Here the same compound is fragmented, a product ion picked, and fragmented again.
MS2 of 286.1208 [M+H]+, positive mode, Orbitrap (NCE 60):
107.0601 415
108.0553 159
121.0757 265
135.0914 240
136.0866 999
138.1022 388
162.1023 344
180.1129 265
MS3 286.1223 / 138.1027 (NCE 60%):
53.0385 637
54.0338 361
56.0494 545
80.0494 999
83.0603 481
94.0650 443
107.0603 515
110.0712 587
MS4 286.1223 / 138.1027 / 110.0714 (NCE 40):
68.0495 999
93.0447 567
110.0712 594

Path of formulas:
C12H20N3O3S+, minus C5H8O3S gives C7H12N3+, minus C2H4 gives C5H8N3+
1. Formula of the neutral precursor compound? C12H19N3O3S
2. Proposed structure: O=S(=O)(CC(=O)Nc1c2c(nn1C)CCC2)C(C)C
